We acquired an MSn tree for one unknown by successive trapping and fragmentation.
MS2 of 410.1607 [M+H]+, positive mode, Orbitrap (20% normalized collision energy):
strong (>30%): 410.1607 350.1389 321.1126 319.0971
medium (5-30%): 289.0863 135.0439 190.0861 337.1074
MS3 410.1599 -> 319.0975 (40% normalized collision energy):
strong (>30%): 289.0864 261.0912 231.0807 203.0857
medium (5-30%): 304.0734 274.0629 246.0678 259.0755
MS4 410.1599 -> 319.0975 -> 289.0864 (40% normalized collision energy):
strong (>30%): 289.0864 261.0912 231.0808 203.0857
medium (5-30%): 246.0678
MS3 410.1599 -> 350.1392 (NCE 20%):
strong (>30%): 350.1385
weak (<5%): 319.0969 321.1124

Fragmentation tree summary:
C23H24NO6+ -(C3H9NO2)-> C20H15O4+ -(CH2O)-> C19H13O3+
C23H24NO6+ -(C2H4O2)-> C21H20NO4+
FORMULA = C23H23NO6
CLASS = Alkaloids and derivatives > Benzophenanthridine alkaloids > Hexahydrobenzophenanthridine alkaloids
NP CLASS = Alkaloids > Tyrosine alkaloids
NAME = Acetylcorynoline
SMILES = C1Oc2ccc3c(c2O1)CN(C)C1c2cc4c(cc2CC(OC(C)=O)C31C)OCO4
MAIN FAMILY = Papaveraceae
